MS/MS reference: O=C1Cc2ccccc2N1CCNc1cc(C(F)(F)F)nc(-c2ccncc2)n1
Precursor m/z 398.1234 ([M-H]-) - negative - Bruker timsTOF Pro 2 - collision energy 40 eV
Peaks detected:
132.042 (26.4); 132.046 (25.3); 239.057 (100.0)
Collision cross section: 204.9
